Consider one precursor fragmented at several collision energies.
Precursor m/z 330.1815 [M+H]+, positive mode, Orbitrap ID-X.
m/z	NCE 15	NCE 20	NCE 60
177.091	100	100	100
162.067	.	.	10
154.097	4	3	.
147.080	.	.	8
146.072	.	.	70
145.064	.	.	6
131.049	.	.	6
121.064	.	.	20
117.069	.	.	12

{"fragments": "177.091 C11H13O2+, 121.064 C8H9O+, 117.069 C9H9+", "formula": "C18H23N3O3", "smiles": "COc1cc2c(cc1OC)C(NC(=O)CCCn1cccn1)CC2", "name": "N-(5,6-dimethoxy-2,3-dihydro-1H-inden-1-yl)-4-(1H-pyrazol-1-yl)butanamide"}
